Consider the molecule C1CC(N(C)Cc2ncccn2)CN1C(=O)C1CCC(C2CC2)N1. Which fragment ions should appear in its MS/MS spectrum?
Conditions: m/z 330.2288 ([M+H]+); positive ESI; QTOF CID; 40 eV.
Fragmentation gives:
MZ;RelativeIntensity;assignment
67.0549;0.030;C5H7+
68.0502;0.047;C4H6N+
70.0657;0.040;C4H8N+
77.0392;0.039;C6H5+
82.0657;0.037;C5H8N+
91.0549;0.067;C7H7+
93.0704;0.131;C7H9+
95.0609;0.024;C5H7N2+
98.0604;0.023;C5H8NO+
108.0814;0.064;C7H10N+
110.0968;1.000;C7H12N+
122.0713;0.022;C6H8N3+
124.0873;0.256;C6H10N3+
148.0872;0.049;C8H10N3+
164.1185;0.036;C9H14N3+
165.1139;0.231;C8H13N4+
193.1450;0.264;C10H17N4+
